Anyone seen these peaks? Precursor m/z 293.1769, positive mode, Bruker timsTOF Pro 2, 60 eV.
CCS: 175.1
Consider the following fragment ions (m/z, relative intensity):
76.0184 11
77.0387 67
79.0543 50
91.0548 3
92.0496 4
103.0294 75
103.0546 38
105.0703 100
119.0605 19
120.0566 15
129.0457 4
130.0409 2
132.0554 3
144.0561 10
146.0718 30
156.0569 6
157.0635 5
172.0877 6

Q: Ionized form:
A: [M+H]+
Q: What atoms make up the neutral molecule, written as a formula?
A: C18H20N4
Q: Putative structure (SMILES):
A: N#Cc1ccnc(N2CCN(CCc3ccccc3)CC2)c1
